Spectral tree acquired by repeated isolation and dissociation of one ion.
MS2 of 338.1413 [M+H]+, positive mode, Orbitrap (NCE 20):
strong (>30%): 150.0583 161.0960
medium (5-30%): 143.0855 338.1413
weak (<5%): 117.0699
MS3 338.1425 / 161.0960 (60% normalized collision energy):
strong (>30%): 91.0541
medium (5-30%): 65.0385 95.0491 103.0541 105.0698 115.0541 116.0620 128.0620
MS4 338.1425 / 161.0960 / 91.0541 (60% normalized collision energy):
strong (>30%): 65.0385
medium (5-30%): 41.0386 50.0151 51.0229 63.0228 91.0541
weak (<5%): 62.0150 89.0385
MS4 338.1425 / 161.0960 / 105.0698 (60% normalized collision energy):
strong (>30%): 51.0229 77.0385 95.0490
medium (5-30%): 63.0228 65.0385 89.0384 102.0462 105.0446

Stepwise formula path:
C17H24NO4S+, minus C6H11NO3S gives C11H13O+, minus C4H6O gives C7H7+
C17H24NO4S+, minus C6H11NO3S gives C11H13O+, minus C3H4O gives C8H9+
FORMULA: C17H23NO4S
SMILES: CS(=O)(=O)C1CCN(C(=O)C2(c3ccccc3)CCOCC2)C1
